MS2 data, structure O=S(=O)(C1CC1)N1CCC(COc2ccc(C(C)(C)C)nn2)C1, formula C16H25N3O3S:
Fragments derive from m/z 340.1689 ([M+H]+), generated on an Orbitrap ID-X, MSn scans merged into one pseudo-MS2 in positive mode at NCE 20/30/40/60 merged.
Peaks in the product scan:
# > 30 %
188.0739 [C8H14NO2S+]; 153.1021 [C8H13N2O+]; 134.0269 [C4H8NO2S+]; 124.1119; 57.0698 [C4H9+]; 41.0386 [C3H5+]
# 5–30 %
340.1680 [C16H26N3O3S+]; 138.0786 [C7H10N2O+]; 123.0552 [C6H7N2O+]; 105.0003 [C3H5O2S+]; 84.0806 [C5H10N+]; 55.0541 [C4H7+]
